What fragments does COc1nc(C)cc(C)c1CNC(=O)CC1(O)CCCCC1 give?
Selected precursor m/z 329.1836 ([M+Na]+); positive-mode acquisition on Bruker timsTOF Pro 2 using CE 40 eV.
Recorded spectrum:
BEGIN PEAKS
• 121.0648: 100
• 163.1378: 20
• 207.0800: 9
END PEAKS
